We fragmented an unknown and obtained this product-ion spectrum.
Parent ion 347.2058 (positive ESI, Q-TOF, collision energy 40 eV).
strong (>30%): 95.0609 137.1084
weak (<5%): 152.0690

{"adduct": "[M+H]+", "formula": "C16H25F3N4O", "smiles": "CC(=O)N1CC(NCc2cn(C(C)C)nc2C)CCC1C(F)(F)F", "name": "1-[5-({[3-methyl-1-(propan-2-yl)-1H-pyrazol-4-yl]methyl}amino)-2-(trifluoromethyl)piperidin-1-yl]ethan-1-one"}
